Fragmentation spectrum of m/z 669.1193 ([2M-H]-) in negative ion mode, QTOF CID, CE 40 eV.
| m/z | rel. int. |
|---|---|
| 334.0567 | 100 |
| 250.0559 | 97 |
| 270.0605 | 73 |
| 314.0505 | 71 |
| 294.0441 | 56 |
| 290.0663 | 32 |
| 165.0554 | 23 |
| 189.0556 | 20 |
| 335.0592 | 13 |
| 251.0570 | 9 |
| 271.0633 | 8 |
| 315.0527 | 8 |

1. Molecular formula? C13H15F2NO5S
2. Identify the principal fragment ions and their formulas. 334.0567 C13H14F2NO5S-; 294.0441 C13H12NO5S-; 270.0605 C12H13FNO3S-
3. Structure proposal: COc1cc(S(=O)(=O)NC2(C)CC(F)(F)C2)ccc1C(=O)O
4. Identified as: 4-[(3,3-difluoro-1-methylcyclobutyl)sulfamoyl]-2-methoxybenzoic acid
